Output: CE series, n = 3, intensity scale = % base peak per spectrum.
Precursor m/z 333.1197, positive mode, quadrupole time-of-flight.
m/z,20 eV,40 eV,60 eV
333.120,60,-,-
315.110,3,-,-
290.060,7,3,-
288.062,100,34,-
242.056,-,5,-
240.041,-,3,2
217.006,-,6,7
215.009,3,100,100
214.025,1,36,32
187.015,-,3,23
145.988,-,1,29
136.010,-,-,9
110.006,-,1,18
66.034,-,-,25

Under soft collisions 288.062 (C11H12F2N3O2S+) leads; under hard collisions 215.009 (C8H5F2N2OS+) leads.
Which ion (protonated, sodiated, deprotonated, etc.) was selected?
[M+H]+
Annotate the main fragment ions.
288.062 C11H12F2N3O2S+; 215.009 C8H5F2N2OS+; 214.025 C8H6F2N3S+; 187.015 C7H5F2N2S+; 66.034 C4H4N+
Top-ranked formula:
C13H18F2N4O2S
SMILES:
CN(C)CC(CO)NC(=O)c1cc2c(C(F)F)nn(C)c2s1
